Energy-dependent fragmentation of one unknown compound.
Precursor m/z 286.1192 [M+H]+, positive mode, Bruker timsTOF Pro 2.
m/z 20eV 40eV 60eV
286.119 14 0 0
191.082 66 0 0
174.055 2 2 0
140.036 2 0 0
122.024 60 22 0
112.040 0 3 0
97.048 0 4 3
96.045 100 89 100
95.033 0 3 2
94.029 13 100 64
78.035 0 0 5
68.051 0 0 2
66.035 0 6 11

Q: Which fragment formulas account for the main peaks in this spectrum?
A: 191.082 C10H11N2O2+; 122.024 C6H4NO2+; 96.045 C5H6NO+; 94.029 C5H4NO+; 66.035 C4H4N+
Q: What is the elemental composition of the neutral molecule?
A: C15H15N3O3
Q: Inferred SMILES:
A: O=C(c1cccc(=O)[nH]1)N1CCC(Oc2ccncc2)C1
